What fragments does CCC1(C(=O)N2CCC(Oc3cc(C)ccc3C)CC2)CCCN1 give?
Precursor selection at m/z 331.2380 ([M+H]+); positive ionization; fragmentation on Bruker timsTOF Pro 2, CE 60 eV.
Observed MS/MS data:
strong (>30%): 98.097
medium (5-30%): 82.066 83.074
weak (<5%): 96.081
